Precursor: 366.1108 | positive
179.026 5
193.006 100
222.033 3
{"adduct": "[M+H]+", "candidate_formulas": "C18H20ClNO5 (+1.4 ppm), C14H13F2N7O3 (-3.5 ppm), C9H16F5N7OS (-6.0 ppm), C15H11F4N7 (+6.3 ppm), C8H19F3N7O2PS (+6.7 ppm); 106 CHNOPSFCl formulas within 10 ppm", "formula": "C18H20ClNO5", "groups": "carboxylic acid; amide; benzene ring; furan; aryl chloride", "smiles": "Cc1c(C(=O)N(CCC(=O)O)C2CCOCC2)oc2ccc(Cl)cc12", "instrument": "Bruker timsTOF Pro 2", "collision_energy": "40 eV", "ccs": "183.1"}
